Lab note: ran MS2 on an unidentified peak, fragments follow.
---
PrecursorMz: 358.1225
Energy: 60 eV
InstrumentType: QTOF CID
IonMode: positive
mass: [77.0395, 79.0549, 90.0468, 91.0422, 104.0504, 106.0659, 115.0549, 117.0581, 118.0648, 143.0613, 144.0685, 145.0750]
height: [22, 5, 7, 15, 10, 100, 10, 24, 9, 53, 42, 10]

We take [M+H]+, so the intact neutral weighs 358.1225 - 1.0073 = 357.1152 Da.
Formula: C18H19N3O3S, +1.4 ppm, RDBE 11 (one of 86 candidates at 10 ppm).
MS2 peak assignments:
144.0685 C9H8N2+, loss of C9H12NO3S
143.0613 C9H7N2+, loss of C9H13NO3S
117.0581 C8H7N+, loss of C10H13N2O3S
115.0549 C9H7+, loss of C9H13N3O3S
106.0659 C7H8N+, loss of C11H12N2O3S
91.0422 C6H5N+, loss of C12H15N2O3S
77.0395 C6H5+, loss of C12H15N3O3S; phenyl
Output: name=N-(2-hydroxypropyl)-N,1-diphenyl-1H-pyrazole-4-sulfonamide; formula=C18H19N3O3S; smiles=CC(O)CN(c1ccccc1)S(=O)(=O)c1cnn(-c2ccccc2)c1
